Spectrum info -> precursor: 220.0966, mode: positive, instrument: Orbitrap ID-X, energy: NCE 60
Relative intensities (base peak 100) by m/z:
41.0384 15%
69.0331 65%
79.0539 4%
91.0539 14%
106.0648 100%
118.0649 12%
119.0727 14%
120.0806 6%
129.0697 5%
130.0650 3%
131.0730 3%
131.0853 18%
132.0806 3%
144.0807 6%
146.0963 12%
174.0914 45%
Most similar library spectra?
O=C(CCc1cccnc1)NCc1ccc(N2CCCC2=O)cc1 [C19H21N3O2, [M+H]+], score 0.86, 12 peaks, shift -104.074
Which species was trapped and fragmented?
[M+H]+
Molecular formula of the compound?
C12H13NO3
Translate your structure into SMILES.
O=C(O)Cc1ccc(N2CCCC2=O)cc1
